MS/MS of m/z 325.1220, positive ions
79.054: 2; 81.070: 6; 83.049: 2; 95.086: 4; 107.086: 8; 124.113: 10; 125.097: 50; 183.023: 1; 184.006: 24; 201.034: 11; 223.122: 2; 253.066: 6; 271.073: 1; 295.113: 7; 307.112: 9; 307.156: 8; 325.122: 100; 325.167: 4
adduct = [M+H]+
formula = C15H20N2O4S
fragments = 307.112 C15H19N2O3S+, 184.006 C7H6NO3S+, 125.097 C8H13O+, 124.113 C8H14N+, 107.086 C8H11+
smiles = CC1(NC(=O)c2ccc(S(N)(=O)=O)cc2)CCOC1C1CC1
instrument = Bruker timsTOF Pro 2
collision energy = 20 eV
ccs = 180.2
